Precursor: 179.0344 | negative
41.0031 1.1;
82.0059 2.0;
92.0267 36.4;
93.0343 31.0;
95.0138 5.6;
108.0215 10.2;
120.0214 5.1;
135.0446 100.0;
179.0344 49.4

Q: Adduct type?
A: [M-H]-
Q: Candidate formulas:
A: C4H9ClN4O2 (+1.5 ppm), C9H8O4 (-3.2 ppm), C10H9FS (+4.3 ppm); 4 CHNOPSFCl formulas within 5 ppm
Q: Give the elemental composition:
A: C9H8O4
Q: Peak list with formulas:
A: 135.0446 C8H7O2-, 93.0343 C6H5O-, 92.0267 C6H4O-
Q: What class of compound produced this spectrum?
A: Carbonyl compounds
Q: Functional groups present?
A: carboxylic acid; ketone; phenol; benzene ring
Q: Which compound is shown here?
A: 5-Acetylsalicylic acid
Q: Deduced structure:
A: CC(=O)c1ccc(O)c(C(=O)O)c1
Q: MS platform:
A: Orbitrap ID-X
Q: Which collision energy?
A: NCE 20/30/60 merged
